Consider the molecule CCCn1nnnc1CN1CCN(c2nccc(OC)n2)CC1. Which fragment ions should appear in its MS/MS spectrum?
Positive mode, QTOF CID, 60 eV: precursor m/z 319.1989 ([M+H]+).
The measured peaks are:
78.034 [0.08] C5H4N+, 82.065 [0.20] C5H8N+, 83.060 [0.18] C4H7N2+
95.060 [0.18] C5H7N2+, 96.045 [0.20], 107.048 [0.14]
107.060 [0.08], 109.040 [0.56] C5H5N2O+, 109.076 [0.07]
124.087 [0.13] C6H10N3+, 126.066 [0.10] C5H8N3O+, 135.043 [0.16]
136.050 [0.09] C6H6N3O+, 138.066 [0.17] C6H8N3O+, 150.067 [0.17] C7H8N3O+
150.103 [0.15] C8H12N3+, 152.082 [0.56] C7H10N3O+, 162.067 [0.09] C8H8N3O+
163.074 [0.10] C6H7N6+, 178.098 [1.00] C9H12N3O+
Ion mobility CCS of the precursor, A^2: 171.9
